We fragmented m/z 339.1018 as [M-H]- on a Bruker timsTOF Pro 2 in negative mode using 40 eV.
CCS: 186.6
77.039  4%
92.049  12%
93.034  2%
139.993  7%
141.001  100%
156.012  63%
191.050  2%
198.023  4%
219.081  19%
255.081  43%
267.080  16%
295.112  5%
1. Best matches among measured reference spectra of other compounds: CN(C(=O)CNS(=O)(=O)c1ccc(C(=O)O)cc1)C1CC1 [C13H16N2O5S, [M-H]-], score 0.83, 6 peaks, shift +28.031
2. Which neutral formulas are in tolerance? C17H17N4O2P (+0.5 ppm), C15H20N2O5S (-0.6 ppm), C17H22Cl2N2O (-5.4 ppm), C11H13F5N6O (+5.8 ppm), C18H22ClFOS (+7.9 ppm); 87 CHNOPSFCl formulas within 10 ppm
3. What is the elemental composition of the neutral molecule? C15H20N2O5S
4. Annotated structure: O=C(O)c1ccc(S(=O)(=O)NCC2CN(C3CC3)CCO2)cc1
5. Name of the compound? 4-{[(4-cyclopropylmorpholin-2-yl)methyl]sulfamoyl}benzoic acid
